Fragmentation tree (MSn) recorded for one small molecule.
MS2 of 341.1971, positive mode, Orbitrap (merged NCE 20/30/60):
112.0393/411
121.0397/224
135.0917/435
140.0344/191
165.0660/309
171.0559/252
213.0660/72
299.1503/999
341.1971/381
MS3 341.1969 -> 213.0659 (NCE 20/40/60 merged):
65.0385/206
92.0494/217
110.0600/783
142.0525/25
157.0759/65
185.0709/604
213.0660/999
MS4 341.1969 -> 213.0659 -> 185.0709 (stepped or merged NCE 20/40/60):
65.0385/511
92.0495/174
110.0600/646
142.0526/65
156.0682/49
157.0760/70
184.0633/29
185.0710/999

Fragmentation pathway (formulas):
C19H25N4O2+ -(C7H16N2)-> C12H9N2O2+ -(CO)-> C11H9N2O+
{"adduct": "[M+H]+", "formula": "C19H24N4O2", "smiles": "Cc1ccnc(N2CCN(C(=O)c3cccc(OC(C)C)n3)CC2)c1"}
